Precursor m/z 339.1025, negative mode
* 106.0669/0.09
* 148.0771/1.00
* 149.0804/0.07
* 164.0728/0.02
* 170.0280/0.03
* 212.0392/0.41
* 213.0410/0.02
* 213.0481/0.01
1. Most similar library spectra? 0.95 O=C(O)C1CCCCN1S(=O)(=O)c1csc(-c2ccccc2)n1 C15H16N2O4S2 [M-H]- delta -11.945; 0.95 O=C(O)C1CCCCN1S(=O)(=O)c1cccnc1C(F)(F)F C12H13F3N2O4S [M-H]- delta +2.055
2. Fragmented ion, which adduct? [M-H]-
3. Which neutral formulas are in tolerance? C15H20N2O5S (+1.4 ppm), C16H22ClN2O2P (-2.8 ppm), C15H21ClN4OS (-7.9 ppm), C11H22ClN4O4P (+9.0 ppm); 85 CHNOPSFCl formulas within 10 ppm
4. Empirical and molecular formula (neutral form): C15H20N2O5S
5. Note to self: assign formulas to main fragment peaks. 212.0392 C9H10NO3S-, 148.0771 C9H10NO-, 106.0669 C7H8N-
6. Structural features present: carboxylic acid, amide, sulfonamide, benzene ring, piperidine
7. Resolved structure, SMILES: CC(=O)Nc1cc(S(=O)(=O)N2CCCCC2C(=O)O)ccc1C
8. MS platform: Bruker timsTOF Pro 2
9. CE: 40 eV
10. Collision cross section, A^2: 173.5
